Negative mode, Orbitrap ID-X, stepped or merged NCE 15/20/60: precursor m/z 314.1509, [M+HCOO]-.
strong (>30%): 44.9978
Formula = C16H19N3O
Smiles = C(C(=O)N1CCC(Nc2ccccc2)C1)C1(C#N)CC1
